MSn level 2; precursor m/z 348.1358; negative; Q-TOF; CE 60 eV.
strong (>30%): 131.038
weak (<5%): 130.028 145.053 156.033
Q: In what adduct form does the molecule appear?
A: [M-H]-
Q: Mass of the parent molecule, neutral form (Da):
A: 349.1426
Q: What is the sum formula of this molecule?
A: C20H19N3O3
Q: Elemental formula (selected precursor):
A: C20H18N3O3-
Q: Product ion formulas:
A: 131.038 C8H5NO-
Q: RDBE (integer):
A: 13
Q: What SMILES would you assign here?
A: C(=O)(c1cc2ccc(OC)cc2[nH]1)N1CCc2ccccc2C1C(N)=O
Q: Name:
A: 2-(6-methoxy-1H-indole-2-carbonyl)-1,2,3,4-tetrahydroisoquinoline-1-carboxamide
